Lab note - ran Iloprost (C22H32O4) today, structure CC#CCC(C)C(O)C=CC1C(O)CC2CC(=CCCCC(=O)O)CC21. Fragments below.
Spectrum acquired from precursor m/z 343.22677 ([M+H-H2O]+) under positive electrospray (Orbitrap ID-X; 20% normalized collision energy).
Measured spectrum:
95.08545	30	C7H11+
107.08518	31	C8H11+
109.10096	31	C8H13+
119.08592	30	C9H11+
121.10110	71	C9H13+
145.10143	58	C11H13+
157.10121	43	C12H13+
159.11703	100	C12H15+
183.11697	52	C14H15+
205.12228	32	C13H17O2+
325.21738	55	C22H29O2+
343.22675	30	C22H31O3+
